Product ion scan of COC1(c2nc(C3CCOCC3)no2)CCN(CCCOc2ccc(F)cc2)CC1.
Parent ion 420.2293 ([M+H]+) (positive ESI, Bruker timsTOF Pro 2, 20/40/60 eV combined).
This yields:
BEGIN PEAKS
  83.0497 : 3
  85.0653 : 2
  96.0813 : 6
  98.0605 : 9
  110.0605 : 2
  122.0968 : 6
  123.0556 : 15
  126.0917 : 2
  128.1075 : 3
  154.1231 : 7
  162.0917 : 2
  190.0868 : 5
  234.1293 : 2
  250.1554 : 18
  266.1556 : 16
  388.2038 : 4
  420.2309 : 100
END PEAKS
CCS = 207.5
